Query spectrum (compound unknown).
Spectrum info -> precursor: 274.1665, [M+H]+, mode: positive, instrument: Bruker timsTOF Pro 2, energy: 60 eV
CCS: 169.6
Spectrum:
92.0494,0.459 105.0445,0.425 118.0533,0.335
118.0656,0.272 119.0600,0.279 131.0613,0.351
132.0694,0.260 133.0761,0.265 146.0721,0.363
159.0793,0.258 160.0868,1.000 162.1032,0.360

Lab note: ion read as [M+H]+, so M = 274.1665 - 1.0073 = 273.1592 Da.
10 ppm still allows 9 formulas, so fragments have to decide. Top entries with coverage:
C14H19N5O +1.0 ppm, 100%
C11H20FN5O2 -3.2 ppm, 30%
C12H24N3O2P -5.1 ppm, 23%
C9H19F4N5 +5.7 ppm, 6%
C14H19N5O accounts for the largest share of fragment intensity and is selected (+1.0 ppm, RDBE 8).
Interpretation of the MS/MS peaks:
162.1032 C9H12N3+, loss of C5H8N2O
160.0868 C9H10N3+, loss of C5H10N2O
146.0721 C8H8N3+, loss of C6H12N2O
131.0613 C8H7N2+, loss of C6H13N3O
92.0494 C6H6N+, loss of C8H14N4O
Matched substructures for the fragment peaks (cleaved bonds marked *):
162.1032 *Cc1cnc2c(c1)c(C)nn2C
160.0868 *Cc1cnc2c(c1)c(C)nn2C
146.0721 *c1cnc2c(c1)c(C)nn2C
Correct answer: c1c(CN2CC(=O)NC(C)C2)cnc2c1c(C)nn2C with formula C14H19N5O
